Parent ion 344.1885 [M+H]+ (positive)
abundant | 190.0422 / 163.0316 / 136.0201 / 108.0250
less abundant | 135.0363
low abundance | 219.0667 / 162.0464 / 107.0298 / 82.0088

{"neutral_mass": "343.1808", "formula": "C18H22FN5O", "fragments": "190.0422 C9H5FN3O+; 136.0201 C7H3FNO+; 108.0250 C6H3FN+", "rdbe": "10", "smiles": "O=C(c1ccc(-n2cncn2)c(F)c1)N1CCC2(CCNCC2)CC1", "instrument": "Bruker timsTOF Pro 2", "collision_energy": "60 eV", "ccs": "219.6"}
